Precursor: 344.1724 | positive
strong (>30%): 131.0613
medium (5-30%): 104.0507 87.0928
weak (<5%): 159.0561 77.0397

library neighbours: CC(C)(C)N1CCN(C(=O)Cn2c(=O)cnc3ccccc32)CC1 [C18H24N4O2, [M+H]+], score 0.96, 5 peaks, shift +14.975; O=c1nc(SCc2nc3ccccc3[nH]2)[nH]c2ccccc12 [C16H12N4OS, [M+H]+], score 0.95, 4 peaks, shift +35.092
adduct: [M+H]+
neutral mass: 343.1644
candidate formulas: C17H21N5O3 (+2.0 ppm), C12H27F2N5S2 (-7.2 ppm), C11H26ClN5O5 (+8.4 ppm); 42 CHNOPSFCl formulas within 10 ppm
formula: C17H21N5O3
diagnostic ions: 77.0397 = phenyl
rdbe: 10
smiles: CCNC(=O)N1CCN(C(=O)Cn2c(=O)cnc3ccccc32)CC1
instrument: Bruker timsTOF Pro 2
collision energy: 60 eV
ccs: 173.8
